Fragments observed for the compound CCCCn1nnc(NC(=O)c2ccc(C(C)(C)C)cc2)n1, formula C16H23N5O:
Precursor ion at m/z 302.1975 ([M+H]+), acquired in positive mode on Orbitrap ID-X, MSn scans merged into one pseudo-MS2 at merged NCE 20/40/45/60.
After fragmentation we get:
57.070: 5% [C4H9+], 79.054: 4% [C6H7+], 90.046: 2%, 91.054: 13%, 95.049: 3%, 103.054: 4%, 105.033: 2% [C7H5O+], 105.070: 13%, 115.054: 3% [C9H7+], 117.070: 9% [C9H9+], 118.078: 13% [C9H10+], 145.101: 2% [C11H13+], 146.072: 8% [C10H10O+], 161.096: 100% [C11H13O+], 190.072: 2% [C8H8N5O+], 246.135: 21% [C12H16N5O+], 284.187: 3% [C16H22N5+], 302.197: 84% [C16H24N5O+]
